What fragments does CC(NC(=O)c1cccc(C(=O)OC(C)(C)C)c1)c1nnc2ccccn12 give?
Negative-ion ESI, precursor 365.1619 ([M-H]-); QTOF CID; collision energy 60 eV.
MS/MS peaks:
76.0182[0.03]
91.0307[0.27]
93.0446[0.03]
94.0495[0.02]
118.0416[1.00] C6H4N3-
120.0558[0.02] C6H6N3-
144.0567[0.05] C8H6N3-
172.0387[0.12] C10H6NO2-
Collision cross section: 196.9
